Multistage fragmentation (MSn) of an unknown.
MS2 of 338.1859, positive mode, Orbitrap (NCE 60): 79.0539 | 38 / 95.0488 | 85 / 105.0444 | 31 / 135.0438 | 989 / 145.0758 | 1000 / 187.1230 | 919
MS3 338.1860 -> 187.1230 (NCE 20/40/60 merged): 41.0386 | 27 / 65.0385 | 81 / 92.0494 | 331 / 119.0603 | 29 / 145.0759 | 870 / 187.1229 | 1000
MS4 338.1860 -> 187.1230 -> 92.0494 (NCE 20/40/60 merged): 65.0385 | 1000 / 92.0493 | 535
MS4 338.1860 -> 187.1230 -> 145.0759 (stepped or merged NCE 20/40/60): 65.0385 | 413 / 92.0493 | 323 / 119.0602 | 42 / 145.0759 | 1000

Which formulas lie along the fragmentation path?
C20H24N3O2+ -(C8H9NO2)-> C12H15N2+ -(C6H9N)-> C6H6N+
C20H24N3O2+ -(C8H9NO2)-> C12H15N2+ -(C3H6)-> C9H9N2+
1. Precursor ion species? [M+H]+
2. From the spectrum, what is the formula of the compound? C20H23N3O2
3. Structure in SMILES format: CCCn1c(CCNC(=O)c2ccccc2OC)nc2ccccc21
